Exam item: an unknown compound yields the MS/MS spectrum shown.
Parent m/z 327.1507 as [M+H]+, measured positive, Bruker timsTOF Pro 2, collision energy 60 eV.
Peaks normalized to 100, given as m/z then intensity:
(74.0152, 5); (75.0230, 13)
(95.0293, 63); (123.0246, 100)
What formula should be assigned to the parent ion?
C19H20FN2O2+
Determine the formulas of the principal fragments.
123.0246 C7H4FO+; 95.0293 C6H4F+; 75.0230 C6H3+
The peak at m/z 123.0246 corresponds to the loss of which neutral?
C12H16N2O
What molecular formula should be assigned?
C19H19FN2O2
RDBE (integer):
11
In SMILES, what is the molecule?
O=C(Nc1ccccc1)C1CCCN(C(=O)c2ccccc2F)C1
